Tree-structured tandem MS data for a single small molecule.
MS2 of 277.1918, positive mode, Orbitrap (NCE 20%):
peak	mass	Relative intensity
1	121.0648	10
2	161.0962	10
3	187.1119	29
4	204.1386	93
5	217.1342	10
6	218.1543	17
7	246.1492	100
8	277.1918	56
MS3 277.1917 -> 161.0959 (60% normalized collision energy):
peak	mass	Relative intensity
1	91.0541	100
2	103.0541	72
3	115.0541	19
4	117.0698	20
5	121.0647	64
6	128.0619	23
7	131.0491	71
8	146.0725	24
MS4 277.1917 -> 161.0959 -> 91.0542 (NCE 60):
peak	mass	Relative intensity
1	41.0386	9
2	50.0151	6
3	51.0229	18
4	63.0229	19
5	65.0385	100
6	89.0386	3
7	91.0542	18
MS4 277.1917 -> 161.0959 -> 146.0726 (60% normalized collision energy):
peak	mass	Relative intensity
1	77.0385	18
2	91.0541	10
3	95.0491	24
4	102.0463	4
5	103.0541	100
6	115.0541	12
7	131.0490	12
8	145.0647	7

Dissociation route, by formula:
C16H25N2O2+ -(C5H12N2O)-> C11H13O+ -(C4H6O)-> C7H7+
C16H25N2O2+ -(C5H12N2O)-> C11H13O+ -(CH3)-> C10H10O+
What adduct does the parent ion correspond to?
[M+H]+
Composition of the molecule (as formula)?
C16H24N2O2
Propose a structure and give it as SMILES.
COc1ccc(C2C(CNC(C)=O)CCCN2C)cc1
